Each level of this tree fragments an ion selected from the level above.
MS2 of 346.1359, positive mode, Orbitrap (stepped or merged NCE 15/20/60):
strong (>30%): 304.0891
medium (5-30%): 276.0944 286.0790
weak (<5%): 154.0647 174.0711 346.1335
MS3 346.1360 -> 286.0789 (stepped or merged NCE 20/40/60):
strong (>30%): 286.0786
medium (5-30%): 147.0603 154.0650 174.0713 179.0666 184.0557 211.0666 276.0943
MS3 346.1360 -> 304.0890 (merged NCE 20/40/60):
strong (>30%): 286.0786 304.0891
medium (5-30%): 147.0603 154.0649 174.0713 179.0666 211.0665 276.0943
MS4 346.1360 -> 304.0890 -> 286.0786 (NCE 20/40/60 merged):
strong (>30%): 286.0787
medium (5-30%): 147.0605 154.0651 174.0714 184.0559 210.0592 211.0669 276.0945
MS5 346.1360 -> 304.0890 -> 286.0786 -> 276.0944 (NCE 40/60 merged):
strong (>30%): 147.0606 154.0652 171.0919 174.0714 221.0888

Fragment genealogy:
C18H18F2N3O2+ -(C3H8O)-> C15H10F2N3O+
C18H18F2N3O2+ -(C3H6)-> C15H12F2N3O2+ -(H2O)-> C15H10F2N3O+
Question: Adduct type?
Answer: [M+H]+
Question: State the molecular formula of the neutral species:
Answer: C18H17F2N3O2
Question: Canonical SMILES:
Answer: Cc1ccc(-c2cc(C(F)F)n3ncc(C(=O)OC(C)C)c3n2)cc1
